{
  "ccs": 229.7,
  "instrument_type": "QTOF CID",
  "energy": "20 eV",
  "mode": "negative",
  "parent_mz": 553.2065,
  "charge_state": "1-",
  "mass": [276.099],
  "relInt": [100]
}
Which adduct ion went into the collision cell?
[2M-H]-
Proposed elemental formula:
C13H15N3O4
Product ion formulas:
276.099 C13H14N3O4-
2D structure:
CNC(=O)C1CCCN1C(=O)c1ccc(C(=O)O)nc1
